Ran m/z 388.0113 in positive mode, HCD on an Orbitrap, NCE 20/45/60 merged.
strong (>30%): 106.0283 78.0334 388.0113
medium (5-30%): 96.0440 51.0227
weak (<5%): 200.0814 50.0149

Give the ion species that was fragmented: [M+H]+. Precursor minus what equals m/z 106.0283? C11H11BrN2S. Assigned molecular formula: C17H14BrN3OS. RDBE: 12. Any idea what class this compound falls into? Thioethers / Aryl thioethers. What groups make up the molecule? benzene ring, pyridine, pyrazole, aryl bromide. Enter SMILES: Cc1nn(C(=O)c2cccnc2)c(C)c1Sc1ccc(Br)cc1.
